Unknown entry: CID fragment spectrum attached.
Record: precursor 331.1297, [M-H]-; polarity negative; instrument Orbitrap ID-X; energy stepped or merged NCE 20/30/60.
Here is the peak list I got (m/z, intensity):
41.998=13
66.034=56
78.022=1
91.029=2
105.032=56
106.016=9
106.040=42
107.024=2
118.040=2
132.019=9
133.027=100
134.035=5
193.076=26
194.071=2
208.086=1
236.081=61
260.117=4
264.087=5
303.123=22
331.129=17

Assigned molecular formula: C18H16N6O. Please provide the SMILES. O=C(Nc1cccn2nnnc12)C(Cc1ccccc1)n1cccc1.
